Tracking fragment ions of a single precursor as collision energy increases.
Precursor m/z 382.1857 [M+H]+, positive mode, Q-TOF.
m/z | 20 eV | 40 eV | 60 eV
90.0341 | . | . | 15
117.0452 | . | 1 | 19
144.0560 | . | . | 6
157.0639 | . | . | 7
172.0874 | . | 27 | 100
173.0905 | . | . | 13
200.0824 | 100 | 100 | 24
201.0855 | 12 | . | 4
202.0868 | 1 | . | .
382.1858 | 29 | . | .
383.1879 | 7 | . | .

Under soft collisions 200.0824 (C11H10N3O+) leads; under hard collisions 172.0874 (C10H10N3+) leads.
{"fragments": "200.0824 C11H10N3O+, 172.0874 C10H10N3+, 90.0341 C6H4N+", "formula": "C18H22F3N5O", "name": "1-[4-(5-ethyl-1H-1,2,4-triazol-3-yl)benzoyl]-4-(2,2,2-trifluoroethyl)-1,4-diazepane", "smiles": "C(F)(F)(F)CN1CCCN(C(=O)c2ccc(-c3n[nH]c(CC)n3)cc2)CC1"}
